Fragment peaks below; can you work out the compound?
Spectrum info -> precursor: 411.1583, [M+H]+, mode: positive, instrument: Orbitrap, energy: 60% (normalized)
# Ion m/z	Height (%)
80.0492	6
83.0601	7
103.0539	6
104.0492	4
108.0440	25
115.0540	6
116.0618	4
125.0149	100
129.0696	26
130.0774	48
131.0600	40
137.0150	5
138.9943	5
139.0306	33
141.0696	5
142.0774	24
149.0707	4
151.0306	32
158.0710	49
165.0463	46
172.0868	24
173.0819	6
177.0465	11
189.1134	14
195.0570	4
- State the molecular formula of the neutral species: C22H23ClN4O2
- Resolved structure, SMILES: Cc1nccn1-c1ncccc1CNC(=O)C1(c2ccccc2Cl)CCOCC1
